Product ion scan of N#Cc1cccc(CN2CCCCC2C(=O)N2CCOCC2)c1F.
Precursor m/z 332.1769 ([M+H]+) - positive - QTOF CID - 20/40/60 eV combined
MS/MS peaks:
LARGE (> 30 %): [134.041	217.115]
MEDIUM (5–30 %): [107.030	332.178]
